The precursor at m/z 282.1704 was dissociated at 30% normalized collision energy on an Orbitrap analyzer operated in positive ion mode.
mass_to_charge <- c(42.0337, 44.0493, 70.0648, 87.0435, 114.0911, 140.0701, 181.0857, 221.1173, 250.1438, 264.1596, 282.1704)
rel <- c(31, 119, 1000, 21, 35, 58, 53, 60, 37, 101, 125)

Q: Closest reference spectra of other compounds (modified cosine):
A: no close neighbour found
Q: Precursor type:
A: [M+H]+
Q: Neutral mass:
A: 281.1627
Q: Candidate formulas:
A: C15H23NO4 (+1.5 ppm), C12H24FNO5 (-2.6 ppm), C16H19N5 (-3.3 ppm); 6 CHNOPSFCl formulas within 5 ppm
Q: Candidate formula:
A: C15H23NO4
Q: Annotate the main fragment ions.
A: 264.1596 C15H22NO3+, 250.1438 C14H20NO3+, 221.1173 C13H17O3+, 181.0857 C10H13O3+, 114.0911 C6H12NO+, 70.0648 C4H8N+, 44.0493 C2H6N+, 42.0337 C2H4N+
Q: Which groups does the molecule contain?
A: alcohol, methoxy, tertiary amine, benzene ring, piperidine
Q: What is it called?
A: 1-methyl-4-(2,4,6-trimethoxyphenyl)piperidin-3-ol
Q: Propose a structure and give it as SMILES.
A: COc1cc(OC)c(C2CCN(C)CC2O)c(OC)c1
